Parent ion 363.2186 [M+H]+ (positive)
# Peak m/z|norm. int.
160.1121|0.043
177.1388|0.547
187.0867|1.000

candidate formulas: C9H25F3N10O2 (-0.2 ppm), C16H31ClF4N2 (+0.4 ppm), C10H29F2N8O2P (-1.6 ppm), C22H26N4O (+1.8 ppm), C22H34S2 (+3.1 ppm); 19 CHNOPSFCl formulas within 5 ppm
formula: C22H26N4O
precursor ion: C22H27N4O+
smiles: COc1ccc(-c2[nH]ncc2CN2CC(CN)C(c3ccccc3)C2)cc1
instrument: Orbitrap ID-X
collision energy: 30% (normalized)
